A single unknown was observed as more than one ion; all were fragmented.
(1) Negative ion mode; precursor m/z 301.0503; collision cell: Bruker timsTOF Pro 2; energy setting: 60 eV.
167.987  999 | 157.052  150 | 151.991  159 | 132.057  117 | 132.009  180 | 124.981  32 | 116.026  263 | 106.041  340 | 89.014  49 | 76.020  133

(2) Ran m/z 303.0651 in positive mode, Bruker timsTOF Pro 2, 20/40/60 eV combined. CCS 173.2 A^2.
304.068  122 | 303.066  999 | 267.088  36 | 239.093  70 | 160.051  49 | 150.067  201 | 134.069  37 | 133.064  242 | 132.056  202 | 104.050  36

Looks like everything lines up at 302.0576 from 301.0503 as [M-H]-; 302.0578 from 303.0651 as [M+H]+ neutral.
Formula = C14H11ClN4O2
Fragments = from the [M+H]+ precursor, 267.088 C14H11N4O2+; 239.093 C13H11N4O+; 160.051 C8H6N3O+; 132.056 C7H6N3+
Name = N-(3-chloro-2-hydroxyphenyl)-3-methyl-2H-pyrazolo[3,4-b]pyridine-5-carboxamide
Smiles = O=C(Nc1cccc(Cl)c1O)c1cnc2n[nH]c(C)c2c1
